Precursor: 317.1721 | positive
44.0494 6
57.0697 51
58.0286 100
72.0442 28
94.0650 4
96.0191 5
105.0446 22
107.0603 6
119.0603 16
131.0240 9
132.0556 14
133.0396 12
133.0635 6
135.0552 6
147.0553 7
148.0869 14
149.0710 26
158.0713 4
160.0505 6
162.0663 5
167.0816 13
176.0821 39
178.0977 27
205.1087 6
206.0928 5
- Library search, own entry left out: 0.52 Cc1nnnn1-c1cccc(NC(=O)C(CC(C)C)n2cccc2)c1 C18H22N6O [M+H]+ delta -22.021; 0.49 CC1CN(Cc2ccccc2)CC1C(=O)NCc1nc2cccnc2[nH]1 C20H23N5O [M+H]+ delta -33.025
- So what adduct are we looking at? [M+H]+
- Write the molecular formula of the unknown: C15H20N6O2
- Enter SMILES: CN(C)C(=O)c1ccnc(NC(=O)c2cn(C(C)(C)C)nn2)c1
- Instrument: Orbitrap ID-X
- Collision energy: NCE 60
